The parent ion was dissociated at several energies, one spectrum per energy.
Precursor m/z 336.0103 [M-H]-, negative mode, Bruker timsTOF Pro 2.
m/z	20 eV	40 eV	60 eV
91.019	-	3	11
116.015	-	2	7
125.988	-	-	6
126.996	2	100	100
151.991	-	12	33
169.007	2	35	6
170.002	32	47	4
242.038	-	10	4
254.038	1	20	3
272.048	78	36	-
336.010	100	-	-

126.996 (C6H4ClO-) becomes the base peak at high energy, while 336.010 (C15H11ClNO4S-) holds that role at low energy.
Formula: C15H12ClNO4S
Smiles: c1(C(=O)NC2CS(=O)(=O)c3ccccc32)cc(Cl)ccc1O
